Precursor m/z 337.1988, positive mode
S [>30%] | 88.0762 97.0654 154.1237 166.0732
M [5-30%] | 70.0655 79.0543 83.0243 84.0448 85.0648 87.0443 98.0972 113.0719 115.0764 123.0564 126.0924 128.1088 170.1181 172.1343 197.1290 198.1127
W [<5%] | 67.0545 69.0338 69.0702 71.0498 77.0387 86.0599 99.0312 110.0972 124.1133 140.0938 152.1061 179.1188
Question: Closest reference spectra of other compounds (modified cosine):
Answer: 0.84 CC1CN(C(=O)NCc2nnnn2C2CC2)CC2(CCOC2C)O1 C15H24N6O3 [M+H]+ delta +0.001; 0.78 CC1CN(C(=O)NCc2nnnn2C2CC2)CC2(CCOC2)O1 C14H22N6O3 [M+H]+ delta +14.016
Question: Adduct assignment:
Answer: [M+H]+
Question: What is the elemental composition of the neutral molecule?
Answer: C15H24N6O3
Question: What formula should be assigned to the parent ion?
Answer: C15H25N6O3+
Question: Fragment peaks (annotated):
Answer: 166.0732 C6H8N5O+, 97.0654 C6H9O+, 88.0762 C4H10NO+
Question: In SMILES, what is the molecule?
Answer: C(=O)(NCc1nnnn1C1CC1)N1CC(C)OC2(CCCOC2)C1
Question: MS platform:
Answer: Bruker timsTOF Pro 2
Question: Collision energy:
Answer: 40 eV
Question: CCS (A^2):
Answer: 176.7
